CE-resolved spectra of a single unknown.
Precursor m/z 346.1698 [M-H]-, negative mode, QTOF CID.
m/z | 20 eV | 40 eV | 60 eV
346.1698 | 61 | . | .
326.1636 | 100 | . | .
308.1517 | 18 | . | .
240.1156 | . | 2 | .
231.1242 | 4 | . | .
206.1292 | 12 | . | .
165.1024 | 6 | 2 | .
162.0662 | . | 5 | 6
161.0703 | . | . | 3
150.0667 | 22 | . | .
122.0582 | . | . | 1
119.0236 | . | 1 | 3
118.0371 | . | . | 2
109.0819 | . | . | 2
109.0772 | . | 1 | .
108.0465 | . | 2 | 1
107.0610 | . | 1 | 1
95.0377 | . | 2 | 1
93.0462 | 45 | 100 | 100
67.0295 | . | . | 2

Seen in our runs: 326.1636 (C17H20N5O2-) tops the low-energy scan, 93.0462 (C5H5N2-) tops the high-energy scan.
{"formula": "C17H22FN5O2", "smiles": "Cc1cc(CN2CC(F)CC2CN(C)C(=O)Nc2cccnc2)on1"}
